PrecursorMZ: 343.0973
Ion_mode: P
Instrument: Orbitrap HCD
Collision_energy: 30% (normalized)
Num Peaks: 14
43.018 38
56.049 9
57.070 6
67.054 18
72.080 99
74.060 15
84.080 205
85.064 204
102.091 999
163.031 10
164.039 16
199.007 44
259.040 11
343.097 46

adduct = [M+H]+
precursor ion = C16H21Cl2N2O2+
fragments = 102.091 C5H12NO+; 85.064 C5H9O+; 84.080 C5H10N+
formula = C16H20Cl2N2O2
smiles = CC1OCCC1NC(=O)NC1CC(c2ccc(Cl)c(Cl)c2)C1
